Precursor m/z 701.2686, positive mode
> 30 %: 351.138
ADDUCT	[2M+H]+
FORMULA	C17H22N2O4S
INSTRUMENT	Bruker timsTOF Pro 2
COLLISION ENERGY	20 eV
CCS	259.1
